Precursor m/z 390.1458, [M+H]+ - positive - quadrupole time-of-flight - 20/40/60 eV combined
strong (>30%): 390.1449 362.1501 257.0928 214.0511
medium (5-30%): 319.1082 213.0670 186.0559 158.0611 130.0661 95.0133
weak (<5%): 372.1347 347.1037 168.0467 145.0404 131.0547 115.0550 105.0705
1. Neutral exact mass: 389.1376
2. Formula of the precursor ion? C22H20N3O4+
3. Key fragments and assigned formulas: 362.1501 C21H20N3O3+; 257.0928 C14H13N2O3+; 214.0511 C12H8NO3+; 213.0670 C12H9N2O2+; 186.0559 C11H8NO2+; 158.0611 C10H8NO+; 130.0661 C9H8N+; 95.0133 C5H3O2+
4. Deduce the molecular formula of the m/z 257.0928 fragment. C14H13N2O3+
5. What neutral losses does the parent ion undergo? CO (carbon monoxide) to 362.1501
6. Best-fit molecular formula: C22H19N3O4
7. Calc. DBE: 15
8. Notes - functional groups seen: amide; lactam; benzene ring; piperazine; furan
9. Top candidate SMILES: O=C(Nc1cccc(C(=O)N2CCNC(=O)C2c2ccccc2)c1)c1ccco1
